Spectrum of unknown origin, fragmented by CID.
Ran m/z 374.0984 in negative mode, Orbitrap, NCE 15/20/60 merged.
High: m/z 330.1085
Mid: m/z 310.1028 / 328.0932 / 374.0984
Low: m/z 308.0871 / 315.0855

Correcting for [M-H]-, the parent compound comes out at 374.0984 + 1.0073 = 375.1057 Da.
Mass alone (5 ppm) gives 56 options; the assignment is C23H15F2NO2, error -3.8 ppm, RDBE 16.
The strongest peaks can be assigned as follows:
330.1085 C22H14F2N-, loss of carbon dioxide (CO2)
328.0932 C22H12F2N-, loss of formic acid (or H2O + CO) (CH2O2)
310.1028 C22H13FN-, loss of CHFO2
308.0871 C22H11FN-, loss of CH3FO2
Fragmentation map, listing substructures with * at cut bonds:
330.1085 *c1c(C)c(-c2ccc(-c3ccccc3F)cc2)nc2ccc(F)cc12
328.0932 *c1c(C)c(-c2ccc(-c3ccccc3F)cc2)nc2ccc(F)cc12
The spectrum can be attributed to Brequinar, C23H15F2NO2, Cc1c(-c2ccc(-c3ccccc3F)cc2)nc2ccc(F)cc2c1C(=O)O.
Identify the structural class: Quinolines and derivatives / Phenylquinolines
